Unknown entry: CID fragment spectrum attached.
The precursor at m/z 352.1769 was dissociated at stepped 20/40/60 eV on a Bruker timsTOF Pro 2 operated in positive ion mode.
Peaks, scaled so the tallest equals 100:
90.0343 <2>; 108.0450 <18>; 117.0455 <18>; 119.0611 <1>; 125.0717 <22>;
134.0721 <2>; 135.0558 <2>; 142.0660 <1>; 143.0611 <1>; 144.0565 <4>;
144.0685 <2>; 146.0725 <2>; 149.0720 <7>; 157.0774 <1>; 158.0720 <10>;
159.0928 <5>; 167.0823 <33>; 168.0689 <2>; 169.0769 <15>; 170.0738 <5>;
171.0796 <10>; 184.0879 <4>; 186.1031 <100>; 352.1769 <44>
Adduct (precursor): [M+H]+. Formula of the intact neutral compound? C19H21N5O2. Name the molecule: N-[(4-{[1-(3-cyano-4-methylpyridin-2-yl)pyrrolidin-3-yl]oxy}pyridin-2-yl)methyl]acetamide. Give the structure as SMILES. CC(=O)NCc1cc(OC2CCN(c3nccc(C)c3C#N)C2)ccn1.
